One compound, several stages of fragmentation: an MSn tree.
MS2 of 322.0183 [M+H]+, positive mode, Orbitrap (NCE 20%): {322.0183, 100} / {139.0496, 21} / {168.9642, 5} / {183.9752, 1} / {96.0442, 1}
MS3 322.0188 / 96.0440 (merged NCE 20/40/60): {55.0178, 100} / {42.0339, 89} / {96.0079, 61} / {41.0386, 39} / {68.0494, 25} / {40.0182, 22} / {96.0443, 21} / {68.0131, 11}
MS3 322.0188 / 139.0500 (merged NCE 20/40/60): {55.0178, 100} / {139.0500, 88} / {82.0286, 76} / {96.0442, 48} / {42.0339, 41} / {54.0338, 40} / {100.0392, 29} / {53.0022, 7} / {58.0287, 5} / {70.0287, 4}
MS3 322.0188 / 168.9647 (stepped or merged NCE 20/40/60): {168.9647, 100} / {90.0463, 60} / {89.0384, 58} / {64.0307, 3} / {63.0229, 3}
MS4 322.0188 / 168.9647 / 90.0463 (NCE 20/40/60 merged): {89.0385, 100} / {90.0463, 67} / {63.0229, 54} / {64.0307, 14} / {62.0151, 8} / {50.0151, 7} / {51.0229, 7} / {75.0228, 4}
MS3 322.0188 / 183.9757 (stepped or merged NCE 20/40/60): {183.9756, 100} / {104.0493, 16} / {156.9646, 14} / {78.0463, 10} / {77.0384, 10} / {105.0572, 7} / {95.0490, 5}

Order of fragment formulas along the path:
C13H13BrN3O2+, minus C7H6BrN gives C6H7N2O2+
C13H13BrN3O2+, minus C6H7N3O2 gives C7H6Br+, minus Br gives C7H6+
C13H13BrN3O2+, minus C6H6N2O2 gives C7H7BrN+
FORMULA	C13H12BrN3O2
NAME	N-[(3-BROMOPHENYL)METHYL]-2-METHOXYPYRIMIDINE-5-CARBOXAMIDE
SMILES	c1cc(Br)cc(CNC(=O)c2cnc(OC)nc2)c1
